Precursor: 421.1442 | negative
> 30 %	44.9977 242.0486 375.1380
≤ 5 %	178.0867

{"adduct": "[M+HCOO]-", "neutral_mass": "376.1457", "formula": "C19H24N2O4S", "fragments": "375.1380 C19H23N2O4S-; 242.0486 C10H12NO4S-", "smiles": "N1(C(=O)CNC(=O)C2CC23CCS(=O)(=O)CC3)CCCc2ccccc21", "instrument": "Orbitrap ID-X", "collision_energy": "NCE 20%"}
